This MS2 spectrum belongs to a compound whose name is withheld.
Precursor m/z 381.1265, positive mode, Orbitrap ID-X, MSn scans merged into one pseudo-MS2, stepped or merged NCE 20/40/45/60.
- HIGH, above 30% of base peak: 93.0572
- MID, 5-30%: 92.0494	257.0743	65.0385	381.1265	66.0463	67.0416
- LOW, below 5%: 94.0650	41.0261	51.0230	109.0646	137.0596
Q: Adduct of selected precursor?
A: [M+H]+
Q: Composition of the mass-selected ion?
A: C21H21N2O3S+
Q: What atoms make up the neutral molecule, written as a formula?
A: C21H20N2O3S
Q: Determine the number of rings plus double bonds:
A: 13
Q: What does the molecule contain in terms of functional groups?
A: amide; methoxy; thioether; benzene ring; pyridine
Q: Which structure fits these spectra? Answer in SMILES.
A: C(Oc1ccc(OC)cc1)C(=O)Nc1ccc(SCc2cccnc2)cc1
